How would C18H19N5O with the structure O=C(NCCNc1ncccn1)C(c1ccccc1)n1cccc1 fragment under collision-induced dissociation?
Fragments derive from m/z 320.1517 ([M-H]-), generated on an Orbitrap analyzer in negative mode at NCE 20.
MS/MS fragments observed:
strong (>30%): 156.0810 [C11H10N-]
medium (5-30%): 163.0617 [C7H7N4O-] 41.9980 [CNO-]
weak (<5%): 320.1502 [C18H18N5O-]
